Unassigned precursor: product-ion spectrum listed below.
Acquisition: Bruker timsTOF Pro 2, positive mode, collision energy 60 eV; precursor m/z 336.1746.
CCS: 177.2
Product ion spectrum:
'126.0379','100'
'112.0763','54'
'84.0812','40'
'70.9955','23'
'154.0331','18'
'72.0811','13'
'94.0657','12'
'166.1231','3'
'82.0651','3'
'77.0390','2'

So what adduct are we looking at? [M+H]+. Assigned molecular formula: C17H25N3O2S. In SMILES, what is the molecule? CCc1nc(CC(=O)N2CCC(C(=O)N3CCCC3)CC2)cs1.
